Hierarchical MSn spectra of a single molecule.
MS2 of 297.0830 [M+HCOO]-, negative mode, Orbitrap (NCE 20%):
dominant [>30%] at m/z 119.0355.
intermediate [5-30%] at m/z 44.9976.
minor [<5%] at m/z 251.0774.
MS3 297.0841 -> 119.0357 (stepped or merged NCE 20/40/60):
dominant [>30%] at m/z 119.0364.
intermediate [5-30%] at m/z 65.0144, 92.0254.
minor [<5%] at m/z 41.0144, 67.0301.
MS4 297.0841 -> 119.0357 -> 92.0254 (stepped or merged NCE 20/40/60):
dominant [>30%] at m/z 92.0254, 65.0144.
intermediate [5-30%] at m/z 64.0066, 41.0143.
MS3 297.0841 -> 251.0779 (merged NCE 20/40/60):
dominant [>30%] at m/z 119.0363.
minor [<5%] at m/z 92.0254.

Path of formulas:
C11H13N4O6- -(C6H10O6)-> C5H3N4- -(CHN)-> C4H2N3-
C11H13N4O6- -(CH2O2)-> C10H11N4O4-
Q: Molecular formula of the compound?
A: C10H12N4O4
Q: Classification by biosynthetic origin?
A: Carbohydrates > Nucleosides > Purine nucleos(t)ides
Q: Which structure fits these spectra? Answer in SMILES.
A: OCC1OC(n2cnc3cncnc32)C(O)C1O
Q: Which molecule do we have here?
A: Nebularine
Q: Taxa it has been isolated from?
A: Phellinus igniarius, Streptomyces yokosukanensis and others
